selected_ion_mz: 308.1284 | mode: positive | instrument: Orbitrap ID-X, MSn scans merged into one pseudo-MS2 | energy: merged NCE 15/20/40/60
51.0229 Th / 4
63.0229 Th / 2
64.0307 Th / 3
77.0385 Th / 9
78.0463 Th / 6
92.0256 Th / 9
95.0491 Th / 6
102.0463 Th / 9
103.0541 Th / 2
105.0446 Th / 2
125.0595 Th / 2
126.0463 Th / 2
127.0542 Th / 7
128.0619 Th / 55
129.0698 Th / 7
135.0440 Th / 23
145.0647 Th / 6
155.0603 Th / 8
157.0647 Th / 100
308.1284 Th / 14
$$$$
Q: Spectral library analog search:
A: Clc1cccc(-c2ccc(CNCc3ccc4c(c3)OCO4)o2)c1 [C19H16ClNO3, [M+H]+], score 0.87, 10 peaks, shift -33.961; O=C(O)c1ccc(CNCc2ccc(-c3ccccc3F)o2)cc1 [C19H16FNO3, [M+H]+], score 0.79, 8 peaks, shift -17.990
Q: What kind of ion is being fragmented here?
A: [M+H]+
Q: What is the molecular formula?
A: C19H17NO3
Q: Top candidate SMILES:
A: c1cc(OC)ccc1C(=O)NCc1ccc(-c2ccoc2)cc1
